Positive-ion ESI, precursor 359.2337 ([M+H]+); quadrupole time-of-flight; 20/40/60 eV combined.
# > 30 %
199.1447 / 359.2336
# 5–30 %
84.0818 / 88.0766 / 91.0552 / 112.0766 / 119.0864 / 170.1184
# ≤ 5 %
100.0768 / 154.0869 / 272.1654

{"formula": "C21H30N2O3", "smiles": "CC(C)(CC(=O)N1CCCC(C(=O)N2CCOCC2)C1)c1ccccc1"}
